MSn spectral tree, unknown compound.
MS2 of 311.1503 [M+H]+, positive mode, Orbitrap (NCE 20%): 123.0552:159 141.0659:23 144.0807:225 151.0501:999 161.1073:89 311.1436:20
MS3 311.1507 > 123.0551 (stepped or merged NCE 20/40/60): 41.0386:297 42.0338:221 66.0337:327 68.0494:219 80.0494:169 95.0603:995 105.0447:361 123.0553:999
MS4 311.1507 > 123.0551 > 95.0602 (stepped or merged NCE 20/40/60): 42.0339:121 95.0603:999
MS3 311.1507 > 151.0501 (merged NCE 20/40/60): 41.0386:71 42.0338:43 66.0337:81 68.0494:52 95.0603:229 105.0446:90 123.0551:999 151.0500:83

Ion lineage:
C17H19N4O2+ -(C11H12N2O)-> C6H7N2O+ -(CO)-> C5H7N2+
C17H19N4O2+ -(C10H12N2)-> C7H7N2O2+
Candidate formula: C17H18N4O2. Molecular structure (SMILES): Cc1ccc(=O)n(CC(=O)NCCc2c[nH]c3ccccc23)n1.
